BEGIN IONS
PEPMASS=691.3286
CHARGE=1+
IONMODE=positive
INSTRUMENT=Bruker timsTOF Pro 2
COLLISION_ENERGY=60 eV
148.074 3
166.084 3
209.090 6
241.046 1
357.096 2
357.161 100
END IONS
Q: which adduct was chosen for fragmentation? [2M+Na]+. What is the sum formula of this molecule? C18H23FN2O3. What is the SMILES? CC1CN(C(=O)NC2CCCc3c(F)cccc32)CCC1C(=O)O.
